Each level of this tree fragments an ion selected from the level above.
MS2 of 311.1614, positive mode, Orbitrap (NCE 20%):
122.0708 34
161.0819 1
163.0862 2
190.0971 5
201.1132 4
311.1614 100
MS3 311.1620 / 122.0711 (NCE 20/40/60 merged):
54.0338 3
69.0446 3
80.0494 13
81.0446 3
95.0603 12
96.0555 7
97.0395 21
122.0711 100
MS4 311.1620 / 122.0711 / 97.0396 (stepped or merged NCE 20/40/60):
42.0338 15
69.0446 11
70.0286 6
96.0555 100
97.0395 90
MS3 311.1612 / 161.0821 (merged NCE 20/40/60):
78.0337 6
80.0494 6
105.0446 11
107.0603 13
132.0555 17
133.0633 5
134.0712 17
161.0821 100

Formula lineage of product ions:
C16H19N6O+, minus C10H11N3O gives C6H8N3+
C16H19N6O+, minus C8H10N2O gives C8H9N4+
Question: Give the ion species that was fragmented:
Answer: [M+H]+
Question: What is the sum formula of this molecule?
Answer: C16H18N6O
Question: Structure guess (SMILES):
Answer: O=C(c1cc2c(nn1)CCC2)N1CCN(c2ncccn2)CC1
